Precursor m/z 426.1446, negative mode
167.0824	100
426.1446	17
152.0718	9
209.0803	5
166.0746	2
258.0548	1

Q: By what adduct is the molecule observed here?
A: [M-H]-
Q: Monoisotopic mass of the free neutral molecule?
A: 427.1519
Q: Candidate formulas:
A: C20H21F4N3O3 (-0.1 ppm), C19H30N3O2PS2 (+0.4 ppm), C18H26FN5O2S2 (+1.6 ppm), C17H28ClF2N3O3S (+2.5 ppm); 90 CHNOPSFCl formulas within 5 ppm
Q: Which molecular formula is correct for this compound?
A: C20H21F4N3O3
Q: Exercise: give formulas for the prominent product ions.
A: 167.0824 C8H11N2O2-; 152.0718 C8H10NO2-
Q: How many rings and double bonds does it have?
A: 10
Q: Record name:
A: 3-({1-[3-fluoro-5-(trifluoromethyl)phenyl]cyclopropyl}methyl)-1-[5-(oxan-4-yl)-1,2-oxazol-3-yl]urea
Q: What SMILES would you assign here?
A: O=C(NCC1(c2cc(F)cc(C(F)(F)F)c2)CC1)Nc1cc(C2CCOCC2)on1
Q: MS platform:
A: Orbitrap ID-X
Q: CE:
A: stepped or merged NCE 20/30/60
